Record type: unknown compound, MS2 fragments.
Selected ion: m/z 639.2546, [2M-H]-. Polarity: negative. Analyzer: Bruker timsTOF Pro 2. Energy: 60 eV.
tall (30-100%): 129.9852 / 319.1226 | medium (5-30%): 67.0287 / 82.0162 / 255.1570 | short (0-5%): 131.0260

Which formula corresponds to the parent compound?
C15H20N4O2S
SMILES:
CC(C)CN1Cc2cccc(NS(=O)(=O)c3c[nH]cn3)c2C1
